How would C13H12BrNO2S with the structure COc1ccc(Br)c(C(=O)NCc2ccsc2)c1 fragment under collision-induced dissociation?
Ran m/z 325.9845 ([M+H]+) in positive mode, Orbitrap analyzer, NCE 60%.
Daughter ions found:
LARGE: 97.010 [C5H5S+]. MEDIUM: 212.954 [C8H6BrO2+], 124.051. SMALL: 78.046 [C6H6+], 169.935 [C6H3BrO+], 53.038.
